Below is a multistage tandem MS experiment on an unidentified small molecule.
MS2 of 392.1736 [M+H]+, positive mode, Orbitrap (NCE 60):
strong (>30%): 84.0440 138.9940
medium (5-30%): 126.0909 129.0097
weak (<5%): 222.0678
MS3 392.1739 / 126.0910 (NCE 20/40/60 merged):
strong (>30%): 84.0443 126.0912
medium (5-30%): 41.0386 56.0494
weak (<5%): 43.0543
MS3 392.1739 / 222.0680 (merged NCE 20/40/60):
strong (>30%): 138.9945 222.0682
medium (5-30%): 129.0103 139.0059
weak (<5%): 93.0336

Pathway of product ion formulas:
C20H27ClN3O3+, minus C13H15ClN2O2 gives C7H12NO+
C20H27ClN3O3+, minus C8H14N2O2 gives C12H13ClNO+
Question: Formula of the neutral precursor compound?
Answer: C20H26ClN3O3
Question: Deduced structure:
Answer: CC(C)N1CC(NC(=O)C2CCCN(C(=O)c3ccc(Cl)cc3)C2)CC1=O
